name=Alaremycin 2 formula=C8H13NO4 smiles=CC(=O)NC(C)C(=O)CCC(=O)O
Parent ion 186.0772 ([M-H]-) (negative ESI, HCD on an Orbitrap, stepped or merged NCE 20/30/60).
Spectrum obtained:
major (> 30 %) | 186.0771 144.0666 142.0874 100.0766 58.0295 41.9982
moderate (5–30 %) | 98.0610 83.0500
